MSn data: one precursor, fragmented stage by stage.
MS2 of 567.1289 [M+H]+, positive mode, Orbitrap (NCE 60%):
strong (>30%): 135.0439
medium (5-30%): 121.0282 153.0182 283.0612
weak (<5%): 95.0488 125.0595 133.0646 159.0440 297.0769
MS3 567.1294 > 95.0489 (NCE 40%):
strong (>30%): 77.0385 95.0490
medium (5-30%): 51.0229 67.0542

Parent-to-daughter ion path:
C32H23O10+ -(C26H16O9)-> C6H7O+
formula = C32H22O10
class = Biflavonoids and polyflavonoids
np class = Shikimates and Phenylpropanoids / Flavonoids
name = Isoginkgetin
smiles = COc1ccc(-c2cc(=O)c3c(O)cc(O)c(-c4cc(-c5cc(=O)c6c(O)cc(O)cc6o5)ccc4OC)c3o2)cc1
main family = Ginkgoaceae
